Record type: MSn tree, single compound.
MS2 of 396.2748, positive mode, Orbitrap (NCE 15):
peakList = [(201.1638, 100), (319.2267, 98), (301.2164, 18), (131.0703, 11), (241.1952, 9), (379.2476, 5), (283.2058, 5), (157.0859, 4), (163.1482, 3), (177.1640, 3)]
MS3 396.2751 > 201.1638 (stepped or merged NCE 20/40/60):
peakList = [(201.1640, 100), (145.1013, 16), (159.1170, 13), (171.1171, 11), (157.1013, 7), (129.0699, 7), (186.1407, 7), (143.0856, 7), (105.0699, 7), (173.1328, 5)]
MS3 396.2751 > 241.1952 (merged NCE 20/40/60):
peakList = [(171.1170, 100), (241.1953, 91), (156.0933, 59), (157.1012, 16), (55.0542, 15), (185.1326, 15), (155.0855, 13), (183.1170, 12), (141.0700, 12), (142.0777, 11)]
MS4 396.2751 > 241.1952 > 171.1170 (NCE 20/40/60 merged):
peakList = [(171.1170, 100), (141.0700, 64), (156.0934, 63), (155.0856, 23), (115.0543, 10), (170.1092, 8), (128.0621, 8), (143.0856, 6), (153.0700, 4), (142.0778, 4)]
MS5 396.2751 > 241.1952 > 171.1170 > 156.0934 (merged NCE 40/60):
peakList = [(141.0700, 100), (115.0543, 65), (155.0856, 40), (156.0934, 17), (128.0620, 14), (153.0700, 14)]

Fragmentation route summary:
C22H38NO5+ -(C7H17NO5)-> C15H21+
C22H38NO5+ -(C4H13NO5)-> C18H25+ -(C5H10)-> C13H15+ -(CH3)-> C12H12+
Adduct	[M+NH4]+
Formula	C22H34O5
Smiles	C12(CCC(C)(CC(=O)O)O1)C(COC(C)=O)=CCC1C(C)(C)CCCC12C
Name	17-Acetoxygrindelic acid
